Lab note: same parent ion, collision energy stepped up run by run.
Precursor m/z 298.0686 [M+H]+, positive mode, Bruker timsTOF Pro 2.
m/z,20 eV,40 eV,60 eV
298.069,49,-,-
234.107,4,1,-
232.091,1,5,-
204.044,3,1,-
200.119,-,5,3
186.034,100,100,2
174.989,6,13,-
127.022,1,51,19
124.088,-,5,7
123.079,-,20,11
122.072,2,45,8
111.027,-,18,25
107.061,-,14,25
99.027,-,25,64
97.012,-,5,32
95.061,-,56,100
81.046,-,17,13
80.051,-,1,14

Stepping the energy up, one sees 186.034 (C6H8N3O2S+) lose its lead to 95.061 (C5H7N2+).
Main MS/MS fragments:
186.034 C6H8N3O2S+; 174.989 C6H7O2S2+; 122.072 C6H8N3+; 111.027 C6H7S+; 107.061 C6H7N2+; 99.027 C5H7S+; 97.012 C5H5S+; 95.061 C5H7N2+
Determine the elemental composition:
C12H15N3O2S2
SMILES:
Cc1cc(C)nc(NS(=O)(=O)c2cc(C)c(C)s2)n1
Assigned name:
N-(4,6-dimethylpyrimidin-2-yl)-4,5-dimethylthiophene-2-sulfonamide
